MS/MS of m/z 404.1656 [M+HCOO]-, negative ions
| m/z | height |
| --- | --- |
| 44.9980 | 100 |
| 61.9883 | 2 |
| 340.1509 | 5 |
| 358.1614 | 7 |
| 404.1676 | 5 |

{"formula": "C19H25N3O2S", "neutral_losses": "CH2O2 (formic acid from the adduct) to 358.1614", "smiles": "CC(C)(C)c1nc(CCNC(=O)NC2c3ccccc3CC2O)cs1", "instrument": "Orbitrap ID-X", "collision_energy": "15% (normalized)"}
